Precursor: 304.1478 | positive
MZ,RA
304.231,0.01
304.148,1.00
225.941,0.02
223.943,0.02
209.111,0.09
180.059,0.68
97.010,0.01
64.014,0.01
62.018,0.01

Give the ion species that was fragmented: [M+H]+. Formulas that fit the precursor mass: C16H21N3OS (0.0 ppm), C11H21F4N3S (+4.3 ppm), C11H16F3N7 (-4.6 ppm); 12 CHNOPSFCl formulas within 5 ppm. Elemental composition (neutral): C16H21N3OS. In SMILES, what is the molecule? Cc1cc(C)c2sc(NC(=O)CCC3CCCC3)nc2n1. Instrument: Orbitrap ID-X. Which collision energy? NCE 20.
